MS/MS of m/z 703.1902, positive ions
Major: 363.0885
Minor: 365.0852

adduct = [2M+Na]+
neutral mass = 340.0994
formula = C17H16N4O2S
instrument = Bruker timsTOF Pro 2
collision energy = 20 eV
ccs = 295.6
